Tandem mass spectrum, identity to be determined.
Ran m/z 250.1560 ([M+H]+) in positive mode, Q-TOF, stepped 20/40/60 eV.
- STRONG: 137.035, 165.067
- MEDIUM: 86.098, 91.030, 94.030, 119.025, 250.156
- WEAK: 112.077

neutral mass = 249.1477
precursor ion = C13H20N3O2+
fragments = 165.067 C8H9N2O2+, 137.035 C6H5N2O2+, 86.098 C5H12N+
formula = C13H19N3O2
rdbe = 6
groups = urea; pyridine
smiles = CCOc1cccc(NC(=O)N(CC)C2CC2)n1
